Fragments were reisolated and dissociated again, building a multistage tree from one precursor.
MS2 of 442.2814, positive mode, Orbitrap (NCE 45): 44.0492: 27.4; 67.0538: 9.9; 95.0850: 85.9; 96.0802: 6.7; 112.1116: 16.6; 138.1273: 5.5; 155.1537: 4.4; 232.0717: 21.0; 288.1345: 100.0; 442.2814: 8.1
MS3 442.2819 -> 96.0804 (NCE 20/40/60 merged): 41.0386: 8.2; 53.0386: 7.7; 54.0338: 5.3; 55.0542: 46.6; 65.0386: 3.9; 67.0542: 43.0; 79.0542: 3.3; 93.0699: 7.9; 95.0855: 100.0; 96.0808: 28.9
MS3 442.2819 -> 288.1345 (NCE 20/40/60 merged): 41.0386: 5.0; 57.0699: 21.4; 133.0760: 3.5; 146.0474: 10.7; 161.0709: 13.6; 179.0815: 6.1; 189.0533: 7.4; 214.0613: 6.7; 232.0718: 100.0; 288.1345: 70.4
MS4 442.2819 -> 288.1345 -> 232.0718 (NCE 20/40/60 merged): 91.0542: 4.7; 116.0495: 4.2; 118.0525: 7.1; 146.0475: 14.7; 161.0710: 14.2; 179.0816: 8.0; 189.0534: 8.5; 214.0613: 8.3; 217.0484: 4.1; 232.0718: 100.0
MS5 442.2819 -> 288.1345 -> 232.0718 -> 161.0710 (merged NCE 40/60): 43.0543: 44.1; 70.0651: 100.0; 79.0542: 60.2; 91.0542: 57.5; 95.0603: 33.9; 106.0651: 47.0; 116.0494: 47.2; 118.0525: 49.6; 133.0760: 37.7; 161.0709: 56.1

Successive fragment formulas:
C24H36N5O3+ -(C18H26N4O3)-> C6H10N+
C24H36N5O3+ -(C9H18N2)-> C15H18N3O3+ -(C4H8)-> C11H10N3O3+
1. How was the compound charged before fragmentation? [M+H]+
2. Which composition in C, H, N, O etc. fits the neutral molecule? C24H35N5O3
3. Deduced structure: CC(C)c1cc(C(=O)N2CCCC23CCN(C)CC3)c2c(=O)[nH]c(=O)n(CC(C)C)c2n1
